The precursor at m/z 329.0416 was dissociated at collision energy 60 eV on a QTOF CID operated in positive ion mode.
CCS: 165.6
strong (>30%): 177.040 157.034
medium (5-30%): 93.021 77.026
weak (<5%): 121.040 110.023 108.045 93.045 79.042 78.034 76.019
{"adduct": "[M+H]+", "neutral_mass": "328.0341", "fragments": "93.021 C5H3NO+, 78.034 C5H4N+, 77.026 C5H3N+", "formula": "C10H11F3N2O5S", "smiles": "CC(NS(=O)(=O)c1ccc(OCC(F)(F)F)nc1)C(=O)O"}
